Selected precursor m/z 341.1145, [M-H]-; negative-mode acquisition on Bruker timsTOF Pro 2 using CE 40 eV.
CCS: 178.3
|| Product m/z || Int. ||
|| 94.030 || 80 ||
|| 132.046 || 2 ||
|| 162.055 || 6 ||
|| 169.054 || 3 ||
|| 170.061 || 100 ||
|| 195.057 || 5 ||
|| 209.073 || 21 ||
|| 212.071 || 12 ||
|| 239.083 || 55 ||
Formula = C18H18N2O5
Smiles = O=C(O)CC1COCCN1C(=O)c1ccc(Oc2cccnc2)cc1
